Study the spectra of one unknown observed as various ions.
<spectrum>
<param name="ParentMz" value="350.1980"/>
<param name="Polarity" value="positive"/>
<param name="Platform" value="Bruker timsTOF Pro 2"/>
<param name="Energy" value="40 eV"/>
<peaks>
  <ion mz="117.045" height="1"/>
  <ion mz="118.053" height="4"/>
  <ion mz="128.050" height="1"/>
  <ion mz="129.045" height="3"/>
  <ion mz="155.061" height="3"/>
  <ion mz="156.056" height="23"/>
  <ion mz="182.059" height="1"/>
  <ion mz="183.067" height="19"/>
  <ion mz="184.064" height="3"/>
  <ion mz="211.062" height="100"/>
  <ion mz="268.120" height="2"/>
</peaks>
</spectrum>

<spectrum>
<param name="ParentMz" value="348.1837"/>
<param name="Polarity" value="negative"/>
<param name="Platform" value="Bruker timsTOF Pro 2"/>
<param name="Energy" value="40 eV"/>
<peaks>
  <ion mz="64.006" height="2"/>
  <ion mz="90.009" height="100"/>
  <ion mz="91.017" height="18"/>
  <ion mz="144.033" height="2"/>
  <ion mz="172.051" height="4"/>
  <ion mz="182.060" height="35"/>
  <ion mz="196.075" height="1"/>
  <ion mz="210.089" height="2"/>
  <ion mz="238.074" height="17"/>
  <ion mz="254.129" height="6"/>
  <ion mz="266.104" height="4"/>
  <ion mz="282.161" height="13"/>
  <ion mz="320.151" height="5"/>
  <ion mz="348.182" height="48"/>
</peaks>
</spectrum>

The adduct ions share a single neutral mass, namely 349.1907 from 350.1980 as [M+H]+, 349.1910 from 348.1837 as [M-H]-.
Question: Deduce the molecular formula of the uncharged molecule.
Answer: C20H23N5O
Question: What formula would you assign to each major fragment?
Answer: from the [M+H]+ precursor, 211.062 C11H7N4O+, 183.067 C10H7N4+, 156.056 C9H6N3+
Question: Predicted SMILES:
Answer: N(C(=O)c1ccc(-n2ncc(C#N)c2N)cc1)(C1CCCCC1)C1CC1
